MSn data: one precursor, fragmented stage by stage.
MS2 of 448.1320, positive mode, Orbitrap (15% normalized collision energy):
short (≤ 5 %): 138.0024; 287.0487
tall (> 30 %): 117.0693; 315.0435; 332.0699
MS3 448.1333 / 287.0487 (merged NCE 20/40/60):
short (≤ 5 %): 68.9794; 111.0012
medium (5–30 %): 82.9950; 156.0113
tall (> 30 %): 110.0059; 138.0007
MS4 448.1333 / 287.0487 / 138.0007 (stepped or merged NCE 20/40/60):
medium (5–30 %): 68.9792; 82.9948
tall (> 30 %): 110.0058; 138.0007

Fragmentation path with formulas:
C24H22N3O4S+, minus C10H11NO gives C14H11N2O3S+, minus C8H7NO2 gives C6H4NOS+
Adduct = [M]+
Formula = C24H22N3O4S+
Smiles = COc1ccccc1N1C(=O)C2SC=CC2=[N+](CC(=O)NC2CCc3ccccc32)C1=O
